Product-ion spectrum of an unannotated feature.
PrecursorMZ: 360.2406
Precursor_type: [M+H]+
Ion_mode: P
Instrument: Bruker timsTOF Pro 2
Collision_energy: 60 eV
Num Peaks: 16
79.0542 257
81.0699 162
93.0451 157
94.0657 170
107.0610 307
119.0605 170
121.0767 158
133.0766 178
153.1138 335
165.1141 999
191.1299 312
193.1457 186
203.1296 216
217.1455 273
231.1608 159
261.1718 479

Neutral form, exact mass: 359.2321
Formula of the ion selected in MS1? C19H30N5O2+
Give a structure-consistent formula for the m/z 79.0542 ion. C6H7+
Predicted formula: C19H29N5O2
IHD? 8
Candidate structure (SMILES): C1CC2(C(=O)N3CCCC3)CN(c3nnc(CC)c(CC)n3)CC2CO1
Annotated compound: 3-[7a-(pyrrolidine-1-carbonyl)-octahydropyrano[3,4-c]pyrrol-2-yl]-5,6-diethyl-1,2,4-triazine
